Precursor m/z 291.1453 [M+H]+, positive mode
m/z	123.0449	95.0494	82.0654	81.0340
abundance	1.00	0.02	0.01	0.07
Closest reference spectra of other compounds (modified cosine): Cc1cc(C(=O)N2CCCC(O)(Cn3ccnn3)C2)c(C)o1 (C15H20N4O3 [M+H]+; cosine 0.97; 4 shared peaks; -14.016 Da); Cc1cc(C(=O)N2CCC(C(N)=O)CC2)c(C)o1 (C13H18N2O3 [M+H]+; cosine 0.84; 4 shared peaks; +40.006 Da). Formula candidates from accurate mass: C14H18N4O3 (+0.5 ppm), C14H26O2S2 (+2.1 ppm), C14H23FO3S (+9.8 ppm); 20 CHNOPSFCl formulas within 10 ppm. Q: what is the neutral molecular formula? C14H18N4O3. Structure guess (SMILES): Cc1cc(C(=O)N2CCC(O)(Cn3ccnn3)C2)c(C)o1. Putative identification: 1-(2,5-dimethylfuran-3-carbonyl)-3-[(1H-1,2,3-triazol-1-yl)methyl]pyrrolidin-3-ol. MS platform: Bruker timsTOF Pro 2. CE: 40 eV. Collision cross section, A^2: 164.4.
